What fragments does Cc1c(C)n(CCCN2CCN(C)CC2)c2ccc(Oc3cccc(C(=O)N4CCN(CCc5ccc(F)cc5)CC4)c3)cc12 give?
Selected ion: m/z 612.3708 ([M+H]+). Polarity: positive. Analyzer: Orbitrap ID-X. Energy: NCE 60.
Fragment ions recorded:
Mass | I(rel)
:-: | :-:
252.139 | 1.00
278.118 | 0.63
70.065 | 0.54
113.107 | 0.40
98.084 | 0.38
280.134 | 0.33
250.123 | 0.17
111.091 | 0.16
141.139 | 0.16
159.104 | 0.12
176.107 | 0.09
96.081 | 0.09
157.088 | 0.07
144.081 | 0.07
237.116 | 0.07
97.076 | 0.06
